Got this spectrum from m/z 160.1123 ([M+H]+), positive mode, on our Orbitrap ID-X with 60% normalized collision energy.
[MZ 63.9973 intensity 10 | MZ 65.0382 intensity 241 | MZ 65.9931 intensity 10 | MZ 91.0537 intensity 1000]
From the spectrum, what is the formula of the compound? C11H13N. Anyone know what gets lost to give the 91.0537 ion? C4H7N. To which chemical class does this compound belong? Benzene and substituted derivatives / Phenylmethylamines. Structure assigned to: pargyline. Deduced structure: C#CCN(C)Cc1ccccc1.
